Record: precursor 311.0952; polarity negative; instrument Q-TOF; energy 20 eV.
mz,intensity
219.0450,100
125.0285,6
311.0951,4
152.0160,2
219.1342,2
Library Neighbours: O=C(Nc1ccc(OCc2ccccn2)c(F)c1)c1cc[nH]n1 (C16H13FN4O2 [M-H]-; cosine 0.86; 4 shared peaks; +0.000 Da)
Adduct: [M-H]-
Candidate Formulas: C16H13FN4O2 (+0.7 ppm), C8H18ClFN8S (-7.3 ppm), C10H18ClFN4O4 (+7.7 ppm); 49 CHNOPSFCl formulas within 10 ppm
Formula: C16H13FN4O2
Groups: amide, benzene ring, pyridine, imidazole, aryl fluoride
Smiles: c1cc(NC(=O)c2cnc[nH]2)cc(F)c1OCc1ccccn1
